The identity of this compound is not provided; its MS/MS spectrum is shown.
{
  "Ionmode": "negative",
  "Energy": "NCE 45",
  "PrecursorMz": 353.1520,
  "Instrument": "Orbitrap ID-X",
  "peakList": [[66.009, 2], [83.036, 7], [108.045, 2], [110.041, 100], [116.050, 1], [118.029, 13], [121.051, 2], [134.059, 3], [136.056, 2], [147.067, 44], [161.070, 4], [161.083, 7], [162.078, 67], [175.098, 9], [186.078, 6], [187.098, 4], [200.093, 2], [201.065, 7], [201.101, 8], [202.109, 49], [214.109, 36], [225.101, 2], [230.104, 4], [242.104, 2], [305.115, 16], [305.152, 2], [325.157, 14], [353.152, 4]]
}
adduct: [M-H]-
neutral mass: 354.1604
precursor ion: C18H18FN6O-
fragments: 214.109 C11H12N5-; 202.109 C10H12N5-; 162.078 C7H8N5-; 147.067 C7H7N4-; 110.041 C6H5FN-
formula: C18H19FN6O
rdbe: 12
groups: lactam; benzene ring; pyrimidine; aryl fluoride
smiles: N1(c2ccccc2F)CCCC(Nc2cc(CC)nc3ncnn23)C1=O
